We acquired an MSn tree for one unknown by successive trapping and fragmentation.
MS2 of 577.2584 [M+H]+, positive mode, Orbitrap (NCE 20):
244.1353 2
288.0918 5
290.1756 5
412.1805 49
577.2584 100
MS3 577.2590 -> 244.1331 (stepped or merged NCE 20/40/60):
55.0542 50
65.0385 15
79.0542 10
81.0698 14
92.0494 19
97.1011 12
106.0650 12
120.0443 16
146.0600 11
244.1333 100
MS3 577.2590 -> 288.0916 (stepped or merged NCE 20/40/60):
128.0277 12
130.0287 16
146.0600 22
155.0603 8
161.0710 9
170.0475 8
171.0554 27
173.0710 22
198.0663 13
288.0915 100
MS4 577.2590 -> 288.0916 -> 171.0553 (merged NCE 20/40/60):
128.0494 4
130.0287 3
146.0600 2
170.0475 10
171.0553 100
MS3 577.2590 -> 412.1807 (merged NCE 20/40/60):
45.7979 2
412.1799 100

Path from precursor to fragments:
C30H37N6O4S+ -(C15H19N5O2S)-> C15H18NO2+
C30H37N6O4S+ -(C17H23NO3)-> C13H14N5OS+ -(C3H7N3S)-> C10H7N2O+
Give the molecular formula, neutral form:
C30H36N6O4S
Output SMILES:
C(=O)(CCCCCCCSc1nnc(Cc2nn(C)c(=O)c3ccccc23)n1C)Nc1cccc(C(=O)OCC)c1
What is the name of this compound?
IL-15-IN-1
